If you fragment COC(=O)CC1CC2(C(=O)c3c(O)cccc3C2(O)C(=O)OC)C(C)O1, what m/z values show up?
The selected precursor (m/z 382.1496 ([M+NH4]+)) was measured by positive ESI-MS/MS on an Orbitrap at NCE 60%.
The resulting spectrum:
'183.0446' '100', '211.0396' '51', '215.0709' '23', '187.0395' '20', '200.0473' '16', '185.0603' '10', '159.0444' '9', '155.0494' '8', '213.0553' '7', '243.0658' '7', '227.0711' '6', '139.0546' '6'
